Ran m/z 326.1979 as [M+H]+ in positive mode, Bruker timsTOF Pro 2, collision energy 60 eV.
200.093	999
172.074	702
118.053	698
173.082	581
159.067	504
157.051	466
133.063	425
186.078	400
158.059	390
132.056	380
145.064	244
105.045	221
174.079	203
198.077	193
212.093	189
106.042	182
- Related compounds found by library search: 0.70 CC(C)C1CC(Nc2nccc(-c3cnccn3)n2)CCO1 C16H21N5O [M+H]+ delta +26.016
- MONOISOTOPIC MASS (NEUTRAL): 325.1903
- Which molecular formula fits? C18H23N5O
- Identify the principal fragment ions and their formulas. 200.093 C10H10N5+, 186.078 C9H8N5+, 159.067 C8H7N4+, 157.051 C8H5N4+, 118.053 C7H6N2+
- Structure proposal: N1(c2nccc(-c3cnccn3)n2)CCCC(OC2CCC2)CC1
